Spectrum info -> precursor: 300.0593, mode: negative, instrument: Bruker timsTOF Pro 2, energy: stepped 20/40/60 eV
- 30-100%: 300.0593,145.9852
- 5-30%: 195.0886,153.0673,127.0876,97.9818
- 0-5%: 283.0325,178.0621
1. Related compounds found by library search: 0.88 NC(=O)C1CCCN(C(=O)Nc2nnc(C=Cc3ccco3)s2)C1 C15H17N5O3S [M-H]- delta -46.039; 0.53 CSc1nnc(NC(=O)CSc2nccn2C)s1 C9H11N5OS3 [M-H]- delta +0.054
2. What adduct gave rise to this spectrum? [M-H]-
3. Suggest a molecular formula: C10H15N5O2S2
4. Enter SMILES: CSc1nsc(NC(=O)N2CCCC(C(N)=O)C2)n1
5. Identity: N1-[3-(methylsulfanyl)-1,2,4-thiadiazol-5-yl]piperidine-1,3-dicarboxamide
